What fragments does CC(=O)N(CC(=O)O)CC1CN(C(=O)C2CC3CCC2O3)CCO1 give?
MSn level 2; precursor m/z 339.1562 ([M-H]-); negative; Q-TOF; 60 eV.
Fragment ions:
MZ 141.055 INT 1.00 (C7H9O3-)
MZ 72.044 INT 0.47 (C3H6NO-)
MZ 97.064 INT 0.13 (C6H9O-)
MZ 164.070 INT 0.12 (C9H10NO2-)
MZ 95.049 INT 0.12 (C6H7O-)
MZ 173.090 INT 0.08
MZ 166.088 INT 0.08 (C9H12NO2-)
MZ 96.045 INT 0.08 (C5H6NO-)
MZ 162.055 INT 0.08 (C9H8NO2-)
MZ 74.025 INT 0.07 (C2H4NO2-)
MZ 134.060 INT 0.07 (C8H8NO-)
MZ 128.071 INT 0.06 (C6H10NO2-)
MZ 123.045 INT 0.06 (C7H7O2-)
MZ 126.055 INT 0.06 (C6H8NO2-)
MZ 140.071 INT 0.05 (C7H10NO2-)
MZ 114.055 INT 0.05 (C5H8NO2-)
MZ 86.024 INT 0.05 (C3H4NO2-)
MZ 110.061 INT 0.04 (C6H8NO-)
MZ 182.083 INT 0.04 (C9H12NO3-)
MZ 86.060 INT 0.03 (C4H8NO-)
Collision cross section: 190.1
